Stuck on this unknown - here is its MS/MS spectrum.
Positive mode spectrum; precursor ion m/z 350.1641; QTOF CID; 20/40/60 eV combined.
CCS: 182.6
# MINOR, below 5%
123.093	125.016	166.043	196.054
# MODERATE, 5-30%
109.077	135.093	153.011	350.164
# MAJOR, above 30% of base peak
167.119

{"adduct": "[M+H]+", "formula": "C18H24ClN3O2", "smiles": "COCCn1nc(C)c(CN(C)C(=O)c2ccc(C)cc2Cl)c1C", "name": "2-chloro-N-{[1-(2-methoxyethyl)-3,5-dimethyl-1H-pyrazol-4-yl]methyl}-N,4-dimethylbenzamide"}
